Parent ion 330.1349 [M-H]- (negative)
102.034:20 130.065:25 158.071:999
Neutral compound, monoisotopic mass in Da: 331.1433
So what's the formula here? C19H17N5O
Exercise: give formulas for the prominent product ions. 158.071 C9H8N3-
Tentative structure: Cc1cc(-c2ccncc2)nn1CCNC(=O)c1cccc(C#N)c1
MS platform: Orbitrap ID-X
Energy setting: 60% (normalized)
